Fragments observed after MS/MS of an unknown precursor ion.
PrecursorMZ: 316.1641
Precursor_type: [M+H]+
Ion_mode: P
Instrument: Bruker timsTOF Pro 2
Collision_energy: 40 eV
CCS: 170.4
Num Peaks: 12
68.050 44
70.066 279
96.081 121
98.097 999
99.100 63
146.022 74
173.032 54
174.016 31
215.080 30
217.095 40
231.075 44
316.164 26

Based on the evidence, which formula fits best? C15H20F3N3O
Canonical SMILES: CCN1CCC(N(CC)C(=O)c2cccc(C(F)(F)F)n2)C1
